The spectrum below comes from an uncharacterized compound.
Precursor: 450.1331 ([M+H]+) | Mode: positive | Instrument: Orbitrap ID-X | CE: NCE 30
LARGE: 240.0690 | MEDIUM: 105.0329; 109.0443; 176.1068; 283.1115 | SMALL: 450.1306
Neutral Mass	449.1275
Precursor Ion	C25H21FNO6+
Formula	C25H20FNO6
Groups	amide, methoxy, benzene ring, aryl fluoride
Smiles	COc1cc(C(=O)Nc2ccc3oc(-c4ccccc4F)cc(=O)c3c2)cc(OC)c1OC
